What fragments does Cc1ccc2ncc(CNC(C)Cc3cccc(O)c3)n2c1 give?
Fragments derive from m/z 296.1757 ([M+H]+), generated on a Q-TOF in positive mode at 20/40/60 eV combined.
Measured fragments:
DOMINANT (>30%) at m/z 133.077	296.177.
INTERMEDIATE (5-30%) at m/z 92.050	107.050	145.077.
MINOR (<5%) at m/z 146.084	132.069	118.054.
Collision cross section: 165.7
